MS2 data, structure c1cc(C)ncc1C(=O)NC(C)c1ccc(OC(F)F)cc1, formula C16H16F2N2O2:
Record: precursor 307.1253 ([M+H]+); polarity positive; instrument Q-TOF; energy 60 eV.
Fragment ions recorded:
x <- c(65.0383, 77.0383, 78.0335, 91.0543, 92.0495, 94.0652, 103.0544, 110.0605, 119.0605, 120.0448, 121.0651, 137.0711)
rel_int <- c(48, 170, 219, 42, 940, 999, 110, 90, 68, 83, 161, 381)
ion <- c("C5H5+", "C6H5+", "C5H4N+", "C7H7+", "C6H6N+", "C6H8N+", "C8H7+", NA, "C7H7N2+", "C7H6NO+", "C8H9O+", "C7H9N2O+")
